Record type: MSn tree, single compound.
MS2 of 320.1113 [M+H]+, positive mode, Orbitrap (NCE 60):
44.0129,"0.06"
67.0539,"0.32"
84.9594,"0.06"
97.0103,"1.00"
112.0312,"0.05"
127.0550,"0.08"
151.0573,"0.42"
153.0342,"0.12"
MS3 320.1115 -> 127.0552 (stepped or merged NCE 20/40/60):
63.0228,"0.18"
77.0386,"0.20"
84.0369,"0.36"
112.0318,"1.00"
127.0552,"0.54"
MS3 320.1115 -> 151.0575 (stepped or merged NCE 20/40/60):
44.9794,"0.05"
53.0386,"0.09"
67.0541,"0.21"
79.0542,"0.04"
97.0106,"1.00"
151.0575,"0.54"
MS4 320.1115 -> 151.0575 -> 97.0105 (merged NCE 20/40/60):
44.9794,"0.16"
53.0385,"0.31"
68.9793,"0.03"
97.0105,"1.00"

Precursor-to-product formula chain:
C17H19FNO2S+ -(C10H11NOS)-> C7H8FO+
C17H19FNO2S+ -(C8H8FNO2)-> C9H11S+ -(C4H6)-> C5H5S+
Elemental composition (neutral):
C17H18FNO2S
Suggested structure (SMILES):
COc1ccc(C(=O)NC2(c3cccs3)CCCC2)cc1F
